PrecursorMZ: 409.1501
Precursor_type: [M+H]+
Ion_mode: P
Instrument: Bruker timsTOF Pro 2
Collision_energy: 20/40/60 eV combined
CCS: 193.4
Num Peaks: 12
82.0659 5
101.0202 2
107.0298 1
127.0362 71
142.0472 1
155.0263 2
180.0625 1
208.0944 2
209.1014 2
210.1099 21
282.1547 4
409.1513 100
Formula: C21H23ClF2N2O2
Smiles: CC(Oc1ccccc1Cl)C(=O)NC1CCN(Cc2ccc(F)c(F)c2)CC1
Name: 2-(2-chlorophenoxy)-N-{1-[(3,4-difluorophenyl)methyl]piperidin-4-yl}propanamide
